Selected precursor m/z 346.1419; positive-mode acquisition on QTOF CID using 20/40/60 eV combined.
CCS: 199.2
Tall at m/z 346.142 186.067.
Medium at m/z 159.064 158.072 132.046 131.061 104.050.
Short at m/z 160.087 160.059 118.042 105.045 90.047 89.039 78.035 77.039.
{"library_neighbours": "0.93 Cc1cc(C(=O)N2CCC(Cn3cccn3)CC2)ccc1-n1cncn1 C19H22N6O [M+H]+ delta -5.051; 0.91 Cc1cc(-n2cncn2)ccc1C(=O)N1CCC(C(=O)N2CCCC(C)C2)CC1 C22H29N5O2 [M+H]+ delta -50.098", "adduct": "[M+H]+", "formula": "C18H15N7O", "precursor_ion": "C18H16N7O+", "fragments": "186.067 C10H8N3O+, 160.087 C9H10N3+, 158.072 C9H8N3+, 132.046 C8H6NO+, 104.050 C7H6N+", "diagnostic_ions": "77.039 = phenyl", "rdbe": "15", "smiles": "Cc1cc(-n2cncn2)ccc1C(=O)Nc1ccc(-n2nccn2)cc1", "name": "2-methyl-4-(1H-1,2,4-triazol-1-yl)-N-[4-(2H-1,2,3-triazol-2-yl)phenyl]benzamide"}
